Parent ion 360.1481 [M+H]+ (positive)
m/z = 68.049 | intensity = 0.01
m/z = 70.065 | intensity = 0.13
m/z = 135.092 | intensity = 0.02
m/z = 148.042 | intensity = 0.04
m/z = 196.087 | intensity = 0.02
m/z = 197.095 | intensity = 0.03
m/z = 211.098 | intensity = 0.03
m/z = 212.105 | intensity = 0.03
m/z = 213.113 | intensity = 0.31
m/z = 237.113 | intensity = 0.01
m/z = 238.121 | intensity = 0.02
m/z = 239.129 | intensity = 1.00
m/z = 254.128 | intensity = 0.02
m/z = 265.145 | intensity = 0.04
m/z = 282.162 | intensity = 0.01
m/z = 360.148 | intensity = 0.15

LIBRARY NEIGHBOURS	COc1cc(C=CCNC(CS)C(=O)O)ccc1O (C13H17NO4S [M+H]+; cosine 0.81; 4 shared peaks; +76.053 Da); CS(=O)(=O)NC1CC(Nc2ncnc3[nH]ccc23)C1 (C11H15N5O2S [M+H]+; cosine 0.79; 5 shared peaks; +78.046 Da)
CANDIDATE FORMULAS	C13H26FNO7S (-1.6 ppm), C17H21N5O2S (-2.2 ppm), C9H19F6N5O3 (+4.5 ppm), C11H27Cl2N7S (-4.9 ppm); 34 CHNOPSFCl formulas within 5 ppm
FORMULA	C17H21N5O2S
FRAGMENTS	265.145 C16H17N4+; 239.129 C14H15N4+; 213.113 C12H13N4+; 148.042 C5H10NO2S+; 70.065 C4H8N+
GROUPS	sulfonamide; pyridine; pyrimidine
SMILES	CS(=O)(=O)NC1CC(Nc2nc(-c3cccnc3)nc3c2CCC3)C1
INSTRUMENT	Orbitrap ID-X
COLLISION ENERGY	NCE 45%
